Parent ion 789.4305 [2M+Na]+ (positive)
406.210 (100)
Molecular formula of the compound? C22H29N3O3. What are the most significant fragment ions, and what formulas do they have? 406.210 C22H29N3NaO3+. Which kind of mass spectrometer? Bruker timsTOF Pro 2. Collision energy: stepped 20/40/60 eV. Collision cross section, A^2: 270.9.
